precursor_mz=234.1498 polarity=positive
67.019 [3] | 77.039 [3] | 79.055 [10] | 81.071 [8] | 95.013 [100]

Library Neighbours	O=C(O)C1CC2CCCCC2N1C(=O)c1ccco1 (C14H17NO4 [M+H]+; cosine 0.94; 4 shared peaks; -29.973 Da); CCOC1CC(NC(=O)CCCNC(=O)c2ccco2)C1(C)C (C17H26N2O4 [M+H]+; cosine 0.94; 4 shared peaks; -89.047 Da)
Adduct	[M+H-H2O]+
Candidate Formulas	C7H21N7OS (+1.0 ppm), C14H21NO3 (+3.8 ppm), C8H22N5O2P (+7.9 ppm), C11H25NO3S (-9.7 ppm), C7H18FN7O2 (+9.9 ppm); 9 CHNOPSFCl formulas within 10 ppm
Formula	C14H21NO3
Fragments	95.013 C5H3O2+, 81.071 C6H9+, 79.055 C6H7+, 67.019 C4H3O+
Rdbe	5
Smiles	CC(O)(CNC(=O)c1ccoc1)C1CCCCC1
Instrument	Bruker timsTOF Pro 2
Collision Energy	60 eV
Ccs	155.1
